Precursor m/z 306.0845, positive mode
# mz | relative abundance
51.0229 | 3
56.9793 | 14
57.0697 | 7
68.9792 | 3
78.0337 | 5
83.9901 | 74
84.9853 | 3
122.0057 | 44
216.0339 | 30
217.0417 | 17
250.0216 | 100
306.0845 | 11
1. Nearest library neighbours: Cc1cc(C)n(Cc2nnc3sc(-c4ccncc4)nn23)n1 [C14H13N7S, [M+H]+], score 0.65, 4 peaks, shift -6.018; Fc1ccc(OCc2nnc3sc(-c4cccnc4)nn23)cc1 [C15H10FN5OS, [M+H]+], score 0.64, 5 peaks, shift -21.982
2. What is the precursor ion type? [M+H]+
3. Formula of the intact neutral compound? C13H15N5S2
4. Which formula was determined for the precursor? C13H16N5S2+
5. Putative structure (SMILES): CC(C)(C)SCc1nnc2sc(-c3cccnc3)nn12
6. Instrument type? Orbitrap ID-X, MSn scans merged into one pseudo-MS2
7. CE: merged NCE 20/30/40/60
